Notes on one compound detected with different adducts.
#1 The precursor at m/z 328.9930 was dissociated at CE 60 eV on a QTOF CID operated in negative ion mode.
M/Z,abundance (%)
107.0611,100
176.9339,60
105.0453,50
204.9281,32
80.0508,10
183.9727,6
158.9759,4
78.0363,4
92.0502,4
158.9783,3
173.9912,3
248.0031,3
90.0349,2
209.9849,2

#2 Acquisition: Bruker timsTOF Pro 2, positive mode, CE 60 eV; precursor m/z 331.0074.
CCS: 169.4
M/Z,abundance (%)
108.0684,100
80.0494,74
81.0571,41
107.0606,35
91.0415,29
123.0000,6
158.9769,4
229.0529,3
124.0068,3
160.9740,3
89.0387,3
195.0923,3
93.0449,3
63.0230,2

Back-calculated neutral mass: 330.0003 from 328.9930 as [M-H]-; 330.0001 from 331.0074 as [M+H]+.
{"formula": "C13H12Cl2N2O2S", "fragments": "from the [M-H]- precursor, 204.9281 C7H3Cl2OS-; 176.9339 C6H3Cl2S-; 107.0611 C6H7N2-; 105.0453 C6H5N2-; 80.0508 C5H6N-", "smiles": "Cc1cc(Cl)c(Cl)cc1S(=O)(=O)Nc1ncccc1C"}
